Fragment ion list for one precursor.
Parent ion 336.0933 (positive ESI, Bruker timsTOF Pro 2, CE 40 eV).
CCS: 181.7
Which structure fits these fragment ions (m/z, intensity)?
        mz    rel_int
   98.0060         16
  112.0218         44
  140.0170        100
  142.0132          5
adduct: [M+H]+
formula: C16H18ClN3OS
groups: amide; aniline nitrogen; benzene ring; piperazine; thiazole; aryl chloride
smiles: O=C(CCc1nccs1)N1CCN(c2cccc(Cl)c2)CC1
